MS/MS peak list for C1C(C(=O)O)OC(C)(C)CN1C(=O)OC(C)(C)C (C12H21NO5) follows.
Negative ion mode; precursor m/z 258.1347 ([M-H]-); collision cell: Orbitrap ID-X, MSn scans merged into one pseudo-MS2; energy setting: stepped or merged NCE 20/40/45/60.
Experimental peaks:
# Dominant, over 30%
158.0820 [C7H12NO3-],258.1347 [C12H20NO5-]
# Intermediate, 5 to 30%
41.0027 [C2HO-],43.0184 [C2H3O-],57.0340 [C3H5O-],73.0652 [C4H9O-]
